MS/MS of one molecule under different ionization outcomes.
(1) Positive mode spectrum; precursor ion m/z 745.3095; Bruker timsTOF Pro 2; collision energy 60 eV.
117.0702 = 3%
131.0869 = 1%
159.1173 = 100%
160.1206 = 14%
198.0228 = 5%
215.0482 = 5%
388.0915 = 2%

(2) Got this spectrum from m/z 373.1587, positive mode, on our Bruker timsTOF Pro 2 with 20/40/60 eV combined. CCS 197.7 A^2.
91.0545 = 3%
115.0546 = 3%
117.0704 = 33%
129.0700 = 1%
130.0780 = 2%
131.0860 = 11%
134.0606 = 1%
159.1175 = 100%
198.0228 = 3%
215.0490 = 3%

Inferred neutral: 372.1511 from 745.3095 as [2M+H]+; 372.1514 from 373.1587 as [M+H]+
Q: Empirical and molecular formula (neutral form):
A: C20H24N2O3S
Q: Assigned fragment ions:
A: from the [M+H]+ precursor, 159.1175 C12H15+, 131.0860 C10H11+, 117.0704 C9H9+, 115.0546 C9H7+, 91.0545 C7H7+
Q: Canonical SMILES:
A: c1(C)ccc(S(N)(=O)=O)cc1C(=O)NC(C)c1ccc2c(c1)CCCC2
Q: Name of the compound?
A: 2-methyl-5-sulfamoyl-N-[1-(5,6,7,8-tetrahydronaphthalen-2-yl)ethyl]benzamide
